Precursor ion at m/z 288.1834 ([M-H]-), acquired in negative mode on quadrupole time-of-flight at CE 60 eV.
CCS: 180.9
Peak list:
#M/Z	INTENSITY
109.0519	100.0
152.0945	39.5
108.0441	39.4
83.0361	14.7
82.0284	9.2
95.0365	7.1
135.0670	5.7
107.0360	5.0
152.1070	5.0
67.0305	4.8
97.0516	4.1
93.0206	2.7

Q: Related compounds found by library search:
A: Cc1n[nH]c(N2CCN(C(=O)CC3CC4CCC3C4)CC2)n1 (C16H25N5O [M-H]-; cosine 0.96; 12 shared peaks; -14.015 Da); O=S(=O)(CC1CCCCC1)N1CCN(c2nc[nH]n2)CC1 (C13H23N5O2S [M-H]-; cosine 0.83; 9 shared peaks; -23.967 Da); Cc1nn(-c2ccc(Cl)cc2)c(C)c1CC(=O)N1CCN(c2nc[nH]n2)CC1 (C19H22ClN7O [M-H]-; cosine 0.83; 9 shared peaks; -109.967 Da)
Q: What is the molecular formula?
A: C15H23N5O
Q: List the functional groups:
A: amide, piperazine
Q: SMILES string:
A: O=C(CC1CC2CCC1C2)N1CCN(c2nc[nH]n2)CC1
